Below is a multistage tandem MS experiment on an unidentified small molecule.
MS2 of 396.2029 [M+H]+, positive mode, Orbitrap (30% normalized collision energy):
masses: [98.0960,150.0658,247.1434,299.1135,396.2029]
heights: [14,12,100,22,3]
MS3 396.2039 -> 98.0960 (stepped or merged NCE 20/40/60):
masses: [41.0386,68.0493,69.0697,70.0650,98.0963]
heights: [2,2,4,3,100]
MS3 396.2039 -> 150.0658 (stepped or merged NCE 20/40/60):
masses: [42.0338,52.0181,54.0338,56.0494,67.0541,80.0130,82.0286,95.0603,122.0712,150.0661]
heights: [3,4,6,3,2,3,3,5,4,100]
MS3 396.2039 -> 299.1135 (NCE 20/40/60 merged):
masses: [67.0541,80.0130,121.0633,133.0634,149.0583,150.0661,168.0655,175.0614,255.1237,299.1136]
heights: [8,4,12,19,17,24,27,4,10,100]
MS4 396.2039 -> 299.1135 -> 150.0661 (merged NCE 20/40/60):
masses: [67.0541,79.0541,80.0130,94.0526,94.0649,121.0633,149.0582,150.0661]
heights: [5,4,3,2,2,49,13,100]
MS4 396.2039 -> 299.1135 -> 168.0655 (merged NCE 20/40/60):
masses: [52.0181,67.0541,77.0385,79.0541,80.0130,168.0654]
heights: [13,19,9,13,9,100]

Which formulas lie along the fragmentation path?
C21H26N5O3+ -(C15H14N4O3)-> C6H12N+
C21H26N5O3+ -(C14H18N2O2)-> C7H8N3O+
Anyone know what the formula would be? C21H25N5O3
Translate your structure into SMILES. Cc1cn2nc(OCC3CCN(C(=O)c4noc5c4CCCC5)CC3)ccc2n1
